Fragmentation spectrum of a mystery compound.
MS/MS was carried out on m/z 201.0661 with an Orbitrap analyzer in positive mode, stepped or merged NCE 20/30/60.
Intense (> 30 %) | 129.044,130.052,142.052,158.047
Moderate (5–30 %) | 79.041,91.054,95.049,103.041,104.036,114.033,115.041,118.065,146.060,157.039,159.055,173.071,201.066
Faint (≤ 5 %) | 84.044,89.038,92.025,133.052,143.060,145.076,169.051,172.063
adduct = [M+H-H2O]+
precursor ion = C11H9N2O2+
fragments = 158.047 C9H6N2O+, 142.052 C9H6N2+, 130.052 C8H6N2+
formula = C11H10N2O3
rdbe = 8
smiles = c1(OC)ccc(-n2ccc(C(=O)O)n2)cc1
name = 1-(4-methoxyphenyl)-1H-pyrazole-3-carboxylic acid
